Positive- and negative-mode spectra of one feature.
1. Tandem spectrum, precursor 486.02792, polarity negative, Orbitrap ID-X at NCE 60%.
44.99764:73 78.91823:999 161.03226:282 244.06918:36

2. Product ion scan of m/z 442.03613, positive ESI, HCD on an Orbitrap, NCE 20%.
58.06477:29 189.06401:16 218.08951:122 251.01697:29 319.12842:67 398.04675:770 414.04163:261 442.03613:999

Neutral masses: 441.0297 from 486.02792 as [M+HCOO]-; 441.0289 from 442.03613 as [M+H]+.
Question: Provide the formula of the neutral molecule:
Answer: C18H15BrF3N3O2
Question: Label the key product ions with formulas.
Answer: from the [M+HCOO]- precursor, 78.91823 Br-
Question: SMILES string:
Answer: c1ccc(CC(=O)N2CCN(c3ccnc(C(F)(F)F)c3)C(=O)C2)c(Br)c1
Question: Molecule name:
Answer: 4-[2-(2-Bromophenyl)acetyl]-1-[2-(trifluoromethyl)pyridin-4-yl]piperazin-2-one
